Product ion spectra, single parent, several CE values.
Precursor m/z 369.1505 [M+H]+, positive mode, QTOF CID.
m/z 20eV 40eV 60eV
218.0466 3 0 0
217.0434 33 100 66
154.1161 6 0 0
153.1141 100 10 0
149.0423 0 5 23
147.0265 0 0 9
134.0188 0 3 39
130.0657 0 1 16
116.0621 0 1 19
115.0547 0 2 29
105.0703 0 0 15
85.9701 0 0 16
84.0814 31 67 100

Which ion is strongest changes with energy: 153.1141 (C7H13N4+) at the low end, 84.0814 (C5H10N+) at the high end.
- Which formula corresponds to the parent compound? C18H20N6OS
- Elucidated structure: Cc1ccccc1-c1cnc(NC(=O)N2CCCC(n3ccnn3)C2)s1
